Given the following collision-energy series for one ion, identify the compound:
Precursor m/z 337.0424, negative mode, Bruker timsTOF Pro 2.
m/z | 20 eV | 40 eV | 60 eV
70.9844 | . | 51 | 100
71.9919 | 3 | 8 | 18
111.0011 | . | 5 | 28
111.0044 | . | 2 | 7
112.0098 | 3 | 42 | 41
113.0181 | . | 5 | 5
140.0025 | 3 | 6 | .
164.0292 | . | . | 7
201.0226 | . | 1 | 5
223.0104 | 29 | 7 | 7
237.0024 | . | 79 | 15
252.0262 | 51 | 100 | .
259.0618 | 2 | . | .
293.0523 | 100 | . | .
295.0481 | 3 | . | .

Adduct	[M-H]-
Fragments	293.0523 C14H14ClN2OS-, 112.0098 C4H4N2S-, 111.0011 C6H4Cl-
Formula	C15H15ClN2O3S
Smiles	CC(C)(C(=O)NCc1nc(C(=O)O)cs1)c1ccc(Cl)cc1
